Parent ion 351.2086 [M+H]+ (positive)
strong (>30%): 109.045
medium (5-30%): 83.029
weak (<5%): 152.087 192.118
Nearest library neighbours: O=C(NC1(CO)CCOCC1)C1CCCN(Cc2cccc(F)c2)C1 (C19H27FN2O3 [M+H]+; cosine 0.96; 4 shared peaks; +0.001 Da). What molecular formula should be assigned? C19H27FN2O3. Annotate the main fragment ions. 192.118 C12H15FN+; 109.045 C7H6F+. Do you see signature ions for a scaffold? 109.045 = fluorobenzyl. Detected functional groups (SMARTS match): amide, methoxy, tertiary amine, benzene ring, piperidine, morpholine, aryl fluoride. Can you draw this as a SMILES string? COCC1CN(C(=O)C2CCCN(Cc3cccc(F)c3)C2)CCO1. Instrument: Bruker timsTOF Pro 2. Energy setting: 60 eV. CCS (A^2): 187.1.
